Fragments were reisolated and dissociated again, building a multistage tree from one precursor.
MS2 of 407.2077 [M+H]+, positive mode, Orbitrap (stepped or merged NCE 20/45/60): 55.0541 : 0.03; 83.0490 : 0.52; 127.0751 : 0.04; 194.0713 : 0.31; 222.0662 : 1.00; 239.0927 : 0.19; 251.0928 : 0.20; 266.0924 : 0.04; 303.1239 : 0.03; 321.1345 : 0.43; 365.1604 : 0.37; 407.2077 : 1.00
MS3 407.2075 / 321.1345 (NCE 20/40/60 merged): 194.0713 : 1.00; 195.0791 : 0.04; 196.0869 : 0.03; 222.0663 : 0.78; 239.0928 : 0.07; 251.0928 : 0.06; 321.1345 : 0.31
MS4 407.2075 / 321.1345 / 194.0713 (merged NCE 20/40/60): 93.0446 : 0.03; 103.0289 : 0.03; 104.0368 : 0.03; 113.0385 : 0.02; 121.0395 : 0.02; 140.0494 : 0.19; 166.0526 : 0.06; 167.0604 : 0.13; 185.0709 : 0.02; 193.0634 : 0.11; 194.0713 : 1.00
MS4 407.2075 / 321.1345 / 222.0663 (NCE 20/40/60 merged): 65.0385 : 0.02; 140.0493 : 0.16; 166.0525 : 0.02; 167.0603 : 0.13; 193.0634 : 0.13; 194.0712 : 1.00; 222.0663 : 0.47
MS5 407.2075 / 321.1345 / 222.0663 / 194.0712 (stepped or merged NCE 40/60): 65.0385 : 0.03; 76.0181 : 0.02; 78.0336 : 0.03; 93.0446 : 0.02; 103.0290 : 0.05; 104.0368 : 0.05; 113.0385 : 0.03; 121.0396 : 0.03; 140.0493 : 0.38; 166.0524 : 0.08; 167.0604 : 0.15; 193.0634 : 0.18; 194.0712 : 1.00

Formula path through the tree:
C23H27N4O3+, minus C5H10O gives C18H17N4O2+, minus C6H9NO2 gives C12H8N3+
C23H27N4O3+, minus C5H10O gives C18H17N4O2+, minus C5H9NO gives C13H8N3O+, minus CO gives C12H8N3+
FORMULA: C23H26N4O3
CLASS: Organoheterocyclic compounds / Piperidines
SMILES: CC(C)n1c(-c2cccc(C(=O)N3CCC4(CC3)OCCO4)c2)nc2cccnc21
